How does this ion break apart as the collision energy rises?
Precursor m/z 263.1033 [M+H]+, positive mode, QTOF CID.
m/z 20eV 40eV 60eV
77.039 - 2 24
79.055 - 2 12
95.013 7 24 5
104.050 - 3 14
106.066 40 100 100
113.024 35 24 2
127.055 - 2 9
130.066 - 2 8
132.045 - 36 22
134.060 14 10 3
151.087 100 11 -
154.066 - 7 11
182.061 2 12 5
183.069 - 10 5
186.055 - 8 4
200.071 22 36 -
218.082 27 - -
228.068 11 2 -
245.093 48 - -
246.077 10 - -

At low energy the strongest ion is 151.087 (C8H11N2O+), but at high energy 106.066 (C7H8N+) outgrows it.
Fragments: 246.077 C13H12NO4+; 245.093 C13H13N2O3+; 228.068 C13H10NO3+; 218.082 C12H12NO3+; 200.071 C12H10NO2+; 182.061 C12H8NO+; 154.066 C11H8N+; 151.087 C8H11N2O+
Formula: C13H14N2O4
Smiles: O=C(N)Cc1ccc(NC(=O)C2(C(=O)O)CC2)cc1
Name: 1-{[4-(carbamoylmethyl)phenyl]carbamoyl}cyclopropane-1-carboxylic acid
